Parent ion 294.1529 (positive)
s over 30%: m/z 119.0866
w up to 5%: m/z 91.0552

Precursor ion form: [M+H]+. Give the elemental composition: C16H23NO2S. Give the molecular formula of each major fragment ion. 119.0866 C9H11+. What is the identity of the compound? N-cyclopentyl-2-[(2,5-dimethylphenyl)methanesulfinyl]acetamide. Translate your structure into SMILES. Cc1ccc(C)c(CS(=O)CC(=O)NC2CCCC2)c1. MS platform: Bruker timsTOF Pro 2. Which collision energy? 20 eV. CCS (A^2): 248.1.
